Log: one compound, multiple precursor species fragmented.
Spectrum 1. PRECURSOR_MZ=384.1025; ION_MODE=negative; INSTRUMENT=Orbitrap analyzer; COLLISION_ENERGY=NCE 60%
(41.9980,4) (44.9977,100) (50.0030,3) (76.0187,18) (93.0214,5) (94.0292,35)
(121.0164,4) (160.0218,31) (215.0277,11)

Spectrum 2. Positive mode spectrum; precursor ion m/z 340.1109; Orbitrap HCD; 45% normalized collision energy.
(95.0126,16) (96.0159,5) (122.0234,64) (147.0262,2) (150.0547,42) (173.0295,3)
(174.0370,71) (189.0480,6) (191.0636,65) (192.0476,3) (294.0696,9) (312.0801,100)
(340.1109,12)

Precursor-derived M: 339.1043 from 384.1025 as [M+HCOO]-; 339.1036 from 340.1109 as [M+H]+.
{"formula": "C18H17N3O2S", "fragments": "from the [M+HCOO]- precursor, 215.0277 C11H7N2OS-; 121.0164 C6H3NO2-; 94.0292 C5H4NO-; 93.0214 C5H3NO-; 76.0187 C5H2N-", "smiles": "c1nc(OCC)ccc1C(=O)NCc1cncc(-c2cccs2)c1"}
